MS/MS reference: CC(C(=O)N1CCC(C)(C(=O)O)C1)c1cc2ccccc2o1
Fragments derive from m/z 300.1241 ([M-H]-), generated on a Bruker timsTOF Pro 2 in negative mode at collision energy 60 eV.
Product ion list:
93.034 / 4% | 106.042 / 49% | 117.035 / 3% | 128.072 / 49% | 130.043 / 93% |
143.050 / 72% | 144.059 / 6% | 145.066 / 100%
